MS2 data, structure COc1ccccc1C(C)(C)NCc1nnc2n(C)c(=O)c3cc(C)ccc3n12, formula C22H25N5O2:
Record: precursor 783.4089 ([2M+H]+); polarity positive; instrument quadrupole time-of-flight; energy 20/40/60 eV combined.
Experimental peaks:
[
121.065:6.1
149.097:38.4
215.094:5.6
227.092:24.4
244.119:100.0
392.209:38.2
]
